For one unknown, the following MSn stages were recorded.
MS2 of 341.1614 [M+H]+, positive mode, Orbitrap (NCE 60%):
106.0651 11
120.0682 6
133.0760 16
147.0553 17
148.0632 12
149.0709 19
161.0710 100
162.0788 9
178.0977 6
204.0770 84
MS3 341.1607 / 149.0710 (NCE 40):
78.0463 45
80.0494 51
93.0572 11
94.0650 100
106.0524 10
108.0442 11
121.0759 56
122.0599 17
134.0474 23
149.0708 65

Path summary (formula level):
C18H21N4O3+, minus C10H12N2O2 gives C8H9N2O+
Question: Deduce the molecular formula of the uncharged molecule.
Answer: C18H20N4O3
Question: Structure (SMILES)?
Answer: CCOc1ccccc1NC(=O)NCc1ccc(-c2ccnn2C)o1
